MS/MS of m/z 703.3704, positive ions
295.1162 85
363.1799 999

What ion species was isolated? [2M+Na]+. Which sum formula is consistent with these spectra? C19H24N4O2. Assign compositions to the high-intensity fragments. 363.1799 C19H24N4NaO2+; 295.1162 C14H16N4NaO2+. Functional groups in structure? amide; benzene ring; pyrazole. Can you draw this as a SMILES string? CN(C)C(=O)CNC(=O)c1cnn(C2CCCC2)c1-c1ccccc1. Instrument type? Bruker timsTOF Pro 2. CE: 60 eV. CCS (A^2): 267.8.
